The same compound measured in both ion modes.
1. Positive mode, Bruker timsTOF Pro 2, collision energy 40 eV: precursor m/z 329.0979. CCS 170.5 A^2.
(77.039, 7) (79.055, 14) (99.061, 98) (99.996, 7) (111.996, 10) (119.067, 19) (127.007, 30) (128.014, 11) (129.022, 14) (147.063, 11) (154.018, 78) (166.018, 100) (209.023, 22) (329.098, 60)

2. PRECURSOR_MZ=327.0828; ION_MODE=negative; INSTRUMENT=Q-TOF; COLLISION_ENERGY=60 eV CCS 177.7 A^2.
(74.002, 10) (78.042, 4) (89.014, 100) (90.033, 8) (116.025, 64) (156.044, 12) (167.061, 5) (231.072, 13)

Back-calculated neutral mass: 328.0906 from 329.0979 as [M+H]+; 328.0901 from 327.0828 as [M-H]-.
FORMULA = C14H15ClF2N4O
FRAGMENTS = from the [M+H]+ precursor, 209.023 C8H6ClN4O+; 147.063 C7H9F2O+; 119.067 C6H9F2+; 99.061 C6H8F+
SMILES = O=C(NCc1nnc2ccc(Cl)cn12)C1(C(F)F)CCCC1
